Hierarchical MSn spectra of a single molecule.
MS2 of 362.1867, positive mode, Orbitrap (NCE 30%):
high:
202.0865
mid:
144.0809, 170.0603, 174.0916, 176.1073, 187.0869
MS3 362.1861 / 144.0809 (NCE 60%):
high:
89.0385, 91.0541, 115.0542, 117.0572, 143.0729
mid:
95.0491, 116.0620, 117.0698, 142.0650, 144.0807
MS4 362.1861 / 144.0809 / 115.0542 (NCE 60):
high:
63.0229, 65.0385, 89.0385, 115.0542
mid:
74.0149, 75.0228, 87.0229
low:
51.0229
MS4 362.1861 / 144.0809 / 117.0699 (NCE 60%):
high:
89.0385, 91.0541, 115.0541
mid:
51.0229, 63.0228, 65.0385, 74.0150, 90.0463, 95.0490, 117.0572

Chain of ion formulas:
C22H24N3O2+, minus C12H14N2O2 gives C10H10N+, minus CH3N gives C9H7+
C22H24N3O2+, minus C12H14N2O2 gives C10H10N+, minus CHN gives C9H9+
adduct: [M+H]+
formula: C22H23N3O2
class: Organoheterocyclic compounds > Indoles and derivatives > Indolecarboxylic acids and derivatives
smiles: COCCn1c(C(=O)NCCc2c[nH]c3ccccc23)cc2ccccc21
